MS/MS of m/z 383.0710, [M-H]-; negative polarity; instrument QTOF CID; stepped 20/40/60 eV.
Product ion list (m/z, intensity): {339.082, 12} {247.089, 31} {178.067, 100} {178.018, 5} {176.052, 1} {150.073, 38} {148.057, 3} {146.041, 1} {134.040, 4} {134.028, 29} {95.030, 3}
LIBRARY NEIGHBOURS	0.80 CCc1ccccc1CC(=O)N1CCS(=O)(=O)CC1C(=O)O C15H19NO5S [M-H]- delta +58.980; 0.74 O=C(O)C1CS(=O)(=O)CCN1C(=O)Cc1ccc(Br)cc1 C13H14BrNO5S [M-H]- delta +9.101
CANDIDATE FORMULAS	C19H16N2O5S (+0.7 ppm), C16H17FN2O6S (-2.2 ppm), C14H23Cl2N2O4P (+2.7 ppm), C11H12F4N6O5 (-5.9 ppm), C15H17F5N2S2 (+7.7 ppm); 194 CHNOPSFCl formulas within 10 ppm
FORMULA	C16H17FN2O6S
RDBE	9
SMILES	O=C(O)C1CS(=O)(=O)CCN1C(=O)C1CCN(c2ccc(F)cc2)C1=O
